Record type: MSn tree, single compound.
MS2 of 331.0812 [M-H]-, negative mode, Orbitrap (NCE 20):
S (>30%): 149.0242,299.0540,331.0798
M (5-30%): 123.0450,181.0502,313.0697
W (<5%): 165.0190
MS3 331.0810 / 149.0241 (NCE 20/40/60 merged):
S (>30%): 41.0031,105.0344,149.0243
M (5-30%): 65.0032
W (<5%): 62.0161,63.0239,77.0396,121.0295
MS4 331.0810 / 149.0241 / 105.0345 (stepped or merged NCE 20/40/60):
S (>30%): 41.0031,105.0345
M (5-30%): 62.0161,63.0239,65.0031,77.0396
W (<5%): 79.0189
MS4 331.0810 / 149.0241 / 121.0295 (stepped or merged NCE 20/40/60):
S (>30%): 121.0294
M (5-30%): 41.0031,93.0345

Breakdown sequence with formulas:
C17H15O7-, minus C9H10O4 gives C8H5O3-, minus CO2 gives C7H5O-
C17H15O7-, minus C9H10O4 gives C8H5O3-, minus CO gives C7H5O2-
1. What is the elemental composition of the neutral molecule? C17H16O7
2. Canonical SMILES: COC(=O)c1cc(OC)cc(O)c1C(=O)c1c(O)cc(C)cc1O
3. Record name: Isosulochrin
